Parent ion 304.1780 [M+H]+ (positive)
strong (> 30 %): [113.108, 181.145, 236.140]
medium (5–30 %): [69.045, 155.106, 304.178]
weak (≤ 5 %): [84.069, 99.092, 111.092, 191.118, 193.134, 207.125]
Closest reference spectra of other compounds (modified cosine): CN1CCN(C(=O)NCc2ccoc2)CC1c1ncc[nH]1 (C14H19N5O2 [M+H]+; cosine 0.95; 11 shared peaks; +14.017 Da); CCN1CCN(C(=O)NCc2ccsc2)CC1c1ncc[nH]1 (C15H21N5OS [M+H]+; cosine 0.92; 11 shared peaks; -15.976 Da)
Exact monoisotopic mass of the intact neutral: 303.1695
Which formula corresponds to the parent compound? C15H21N5O2
Label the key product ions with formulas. 236.140 C12H18N3O2+, 181.145 C9H17N4+, 113.108 C6H13N2+
2D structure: [nH]1ccnc1C1CN(C(=O)NCc2ccoc2)CCN1CC
MS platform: Bruker timsTOF Pro 2
Energy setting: 20 eV
